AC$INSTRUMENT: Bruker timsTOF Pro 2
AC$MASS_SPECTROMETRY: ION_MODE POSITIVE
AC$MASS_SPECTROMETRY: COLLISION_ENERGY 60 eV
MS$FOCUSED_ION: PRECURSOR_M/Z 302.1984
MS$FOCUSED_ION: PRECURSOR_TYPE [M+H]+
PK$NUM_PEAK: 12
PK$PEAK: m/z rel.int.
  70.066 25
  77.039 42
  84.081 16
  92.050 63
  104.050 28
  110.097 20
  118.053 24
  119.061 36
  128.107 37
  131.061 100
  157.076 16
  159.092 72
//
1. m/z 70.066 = C4H8N+
2. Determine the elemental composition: C16H23N5O
3. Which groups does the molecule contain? tertiary amine; benzene ring; morpholine
4. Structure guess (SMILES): CC1CN(CCCc2nnnn2-c2ccccc2)CC(C)O1
